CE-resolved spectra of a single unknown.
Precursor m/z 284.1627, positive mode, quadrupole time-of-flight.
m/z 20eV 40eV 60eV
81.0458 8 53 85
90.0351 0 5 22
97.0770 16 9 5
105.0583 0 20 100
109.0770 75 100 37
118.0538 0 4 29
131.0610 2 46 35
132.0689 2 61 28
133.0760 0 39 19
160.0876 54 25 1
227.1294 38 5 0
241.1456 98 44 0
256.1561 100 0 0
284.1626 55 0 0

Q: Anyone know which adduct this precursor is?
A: [M+H]+
Q: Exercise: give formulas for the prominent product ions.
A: 109.0770 C6H9N2+; 105.0583 C7H7N+; 97.0770 C5H9N2+; 90.0351 C6H4N+; 81.0458 C4H5N2+
Q: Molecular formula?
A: C14H17N7
Q: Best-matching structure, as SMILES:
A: CCn1cc(CNc2cccc(-c3nnnn3C)c2)cn1
